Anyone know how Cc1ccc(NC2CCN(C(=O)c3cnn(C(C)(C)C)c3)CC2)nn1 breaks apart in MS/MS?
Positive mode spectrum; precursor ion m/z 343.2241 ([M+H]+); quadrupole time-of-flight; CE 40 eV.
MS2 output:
mz Height Annotation
84.0808 4 C5H10N+
95.0244 100 C4H3N2O+
110.0718 7 C5H8N3+
151.0873 10 C8H11N2O+
178.0979 3 C9H12N3O+
193.1451 7 C10H17N4+
219.1242 2 C11H15N4O+
287.1622 4 C14H19N6O+
CCS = 188.0
